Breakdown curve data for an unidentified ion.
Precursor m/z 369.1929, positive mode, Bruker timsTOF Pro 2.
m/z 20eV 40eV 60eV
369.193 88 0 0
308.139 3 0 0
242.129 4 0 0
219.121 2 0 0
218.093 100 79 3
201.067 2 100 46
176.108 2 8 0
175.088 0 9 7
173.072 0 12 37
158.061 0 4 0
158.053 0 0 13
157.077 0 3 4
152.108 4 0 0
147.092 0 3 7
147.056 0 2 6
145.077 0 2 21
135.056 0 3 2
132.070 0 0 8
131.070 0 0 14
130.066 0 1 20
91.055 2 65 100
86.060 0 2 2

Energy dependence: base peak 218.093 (C11H12N3O2+) at low CE -> 91.055 (C7H7+) at high CE.
ADDUCT	[M+H]+
FORMULA	C20H24N4O3
SMILES	C(N)(=O)Nc1cccc(NC(=O)CC2CN(Cc3ccccc3)CCO2)c1
